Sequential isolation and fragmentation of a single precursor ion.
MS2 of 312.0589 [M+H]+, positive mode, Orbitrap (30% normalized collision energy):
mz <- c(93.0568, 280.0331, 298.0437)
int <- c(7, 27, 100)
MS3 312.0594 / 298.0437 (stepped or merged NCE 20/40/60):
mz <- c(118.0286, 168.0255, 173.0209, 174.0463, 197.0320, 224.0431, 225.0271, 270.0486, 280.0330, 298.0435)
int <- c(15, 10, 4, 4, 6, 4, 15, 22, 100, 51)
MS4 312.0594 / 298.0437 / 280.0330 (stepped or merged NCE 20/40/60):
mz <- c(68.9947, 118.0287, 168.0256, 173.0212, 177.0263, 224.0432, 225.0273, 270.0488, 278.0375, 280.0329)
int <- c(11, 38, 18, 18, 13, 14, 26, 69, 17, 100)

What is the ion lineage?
C13H9F3N3O3+, minus CH2 gives C12H7F3N3O3+, minus H2O gives C12H5F3N3O2+
Based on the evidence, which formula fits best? C13H8F3N3O3
Identify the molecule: methyl 5-(2-furyl)-7-(trifluoromethyl)pyrazolo[1,5-a]pyrimidine-3-carboxylate
Give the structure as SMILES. COC(=O)c1cnn2c(C(F)(F)F)cc(-c3ccco3)nc12
